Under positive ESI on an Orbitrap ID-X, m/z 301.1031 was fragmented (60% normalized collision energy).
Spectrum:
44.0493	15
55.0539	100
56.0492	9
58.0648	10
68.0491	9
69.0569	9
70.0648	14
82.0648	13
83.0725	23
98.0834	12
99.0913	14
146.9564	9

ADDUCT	[M+H]+
FORMULA	C13H20N2O2S2
RDBE	5
SMILES	O=S(=O)(c1cccs1)N1CCCN(C2CCC2)CC1
